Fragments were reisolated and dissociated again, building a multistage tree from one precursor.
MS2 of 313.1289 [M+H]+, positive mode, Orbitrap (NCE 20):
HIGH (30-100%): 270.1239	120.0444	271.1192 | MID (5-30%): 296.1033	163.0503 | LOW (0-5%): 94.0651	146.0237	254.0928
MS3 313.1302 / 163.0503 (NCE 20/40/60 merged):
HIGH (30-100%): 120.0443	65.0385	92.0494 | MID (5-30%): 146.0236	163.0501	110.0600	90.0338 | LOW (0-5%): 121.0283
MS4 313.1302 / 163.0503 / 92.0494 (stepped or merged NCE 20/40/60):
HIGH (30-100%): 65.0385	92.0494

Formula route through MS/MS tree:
C16H17N4O3+, minus C8H10N2O gives C8H7N2O2+, minus C2HNO2 gives C6H6N+
FORMULA: C16H16N4O3
SMILES: CC(=O)Nc1ccc(NC(=O)c2ccc(NC(N)=O)cc2)cc1
